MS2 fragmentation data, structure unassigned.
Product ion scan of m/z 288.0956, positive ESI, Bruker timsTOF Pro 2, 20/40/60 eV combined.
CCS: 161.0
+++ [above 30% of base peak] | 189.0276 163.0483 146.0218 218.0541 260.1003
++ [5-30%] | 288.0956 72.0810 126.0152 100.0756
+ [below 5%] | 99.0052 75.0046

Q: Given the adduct [M+H-NH3]+, what is the neutral mass? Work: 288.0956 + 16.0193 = 304.1149 Da.
formula_candidates=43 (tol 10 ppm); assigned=C12H15F3N4O2; error=+0.5 ppm; rdbe=6
Subformula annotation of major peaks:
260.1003 C11H13F3N3O+, loss of carbon monoxide (CO)
218.0541 C8H7F3N3O+, loss of C4H6O
189.0276 C7H4F3N2O+, loss of C5H9NO
163.0483 C6H6F3N2+, loss of C6H7NO2
146.0218 C6H3F3N+, loss of C6H10N2O2
126.0152 C6H2F2N+, loss of C6H11FN2O2
72.0810 C4H10N+, loss of C8H3F3N2O2
Likely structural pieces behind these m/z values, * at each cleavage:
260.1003 *C(C)(C)CNC(=O)Nc1cc(C(F)(F)F)ccn1
218.0541 *CNC(=O)Nc1cc(C(F)(F)F)ccn1
189.0276 *C(=O)Nc1cc(C(F)(F)F)ccn1
163.0483 *Nc1cc(C(F)(F)F)ccn1
Annotation: CC(C)(CNC(=O)Nc1cc(C(F)(F)F)ccn1)C(N)=O, C12H15F3N4O2
